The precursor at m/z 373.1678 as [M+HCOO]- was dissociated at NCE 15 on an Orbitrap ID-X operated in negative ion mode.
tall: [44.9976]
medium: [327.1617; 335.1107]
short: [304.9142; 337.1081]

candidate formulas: C18H21FN4O (-1.0 ppm), C12H29ClN4O2S (-1.2 ppm), C10H23ClF2N8 (-1.9 ppm), C13H21F5N4 (+2.9 ppm), C17H28O4S (-3.8 ppm); 20 CHNOPSFCl formulas within 5 ppm
formula: C18H21FN4O
precursor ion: C19H22FN4O3-
fragments: 327.1617 C18H20FN4O-
smiles: c1cnn(C2CC3CCC(C2)N3C(=O)NCc2ccc(F)cc2)c1
